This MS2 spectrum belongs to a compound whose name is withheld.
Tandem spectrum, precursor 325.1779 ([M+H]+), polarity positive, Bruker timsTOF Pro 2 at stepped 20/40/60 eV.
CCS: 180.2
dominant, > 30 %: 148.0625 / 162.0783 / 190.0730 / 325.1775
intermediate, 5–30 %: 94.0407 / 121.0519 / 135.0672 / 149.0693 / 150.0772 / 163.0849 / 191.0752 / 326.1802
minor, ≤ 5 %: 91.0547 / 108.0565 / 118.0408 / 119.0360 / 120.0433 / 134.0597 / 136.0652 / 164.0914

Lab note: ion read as [M+H]+, so M = 325.1779 - 1.0073 = 324.1706 Da.
35 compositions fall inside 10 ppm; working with C17H20N6O (+2.4 ppm; RDBE 11).
Product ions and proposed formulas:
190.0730 C8H8N5O+, loss of C9H13N
162.0783 C7H8N5+, loss of C10H13NO
150.0772 C6H8N5+, loss of C11H13NO
148.0625 C6H6N5+, loss of C11H15NO
121.0519 C5H5N4+, loss of C12H16N2O
119.0360 C5H3N4+, loss of C12H18N2O
91.0547 C7H7+, loss of C10H14N6O; benzyl/tropylium
The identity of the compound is CC(CNC(=O)CN(C)c1ncnc2nc[nH]c12)c1ccccc1, formula C17H20N6O.
Stereoisomers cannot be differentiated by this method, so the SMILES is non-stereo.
